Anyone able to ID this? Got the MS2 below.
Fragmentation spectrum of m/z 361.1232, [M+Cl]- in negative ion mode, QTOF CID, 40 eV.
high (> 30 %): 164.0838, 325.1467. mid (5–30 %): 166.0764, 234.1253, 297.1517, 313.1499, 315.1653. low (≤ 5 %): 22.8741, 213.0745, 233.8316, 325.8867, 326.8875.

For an [M+Cl]- ion, the uncharged species has mass 361.1232 - 34.9694 = 326.1538 Da.
Elemental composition C18H19FN4O (-1.5 ppm, RDBE 11), picked from 39 formulas within 10 ppm.
My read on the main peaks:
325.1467 C18H18FN4O-, loss of hydrogen chloride (ClH)
297.1517 C17H18FN4-, loss of CHClO
164.0838 C8H10N3O-, loss of C10H9ClFN
The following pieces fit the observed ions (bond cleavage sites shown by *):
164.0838 *NC(=O)C1CCc2cn[nH]c2C1
Identified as O=C(NCCc1c[nH]c2ccc(F)cc12)C1CCc2cn[nH]c2C1 (molecular formula C18H19FN4O).
